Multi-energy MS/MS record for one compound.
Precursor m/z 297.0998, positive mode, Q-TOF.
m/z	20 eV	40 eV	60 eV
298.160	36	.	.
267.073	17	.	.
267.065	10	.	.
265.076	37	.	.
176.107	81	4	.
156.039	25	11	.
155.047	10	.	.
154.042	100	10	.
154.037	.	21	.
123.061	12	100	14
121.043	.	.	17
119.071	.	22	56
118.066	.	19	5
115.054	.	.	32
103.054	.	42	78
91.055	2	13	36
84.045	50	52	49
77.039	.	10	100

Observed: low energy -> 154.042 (C8H9ClN+) base peak; high energy -> 77.039 (C6H5+) base peak.
Adduct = [M+H]+
Formula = C14H17ClN2O3
Smiles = COC(CNC(=O)C1CCC(=O)N1)c1cccc(Cl)c1
